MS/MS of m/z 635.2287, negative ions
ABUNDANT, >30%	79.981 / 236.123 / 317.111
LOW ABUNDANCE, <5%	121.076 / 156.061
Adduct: [2M-H]-
Neutral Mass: 318.1184
Formula: C12H22N4O2S2
Fragments: 236.123 C12H18N3S-; 79.981 H2NO2S-
Smiles: CC(C)(C)c1nsc(N2CCC(CS(N)(=O)=O)CC2)n1
Name: [1-(3-tert-butyl-1,2,4-thiadiazol-5-yl)piperidin-4-yl]methanesulfonamide
Instrument: Bruker timsTOF Pro 2
Collision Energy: 60 eV
Ccs: 269.3
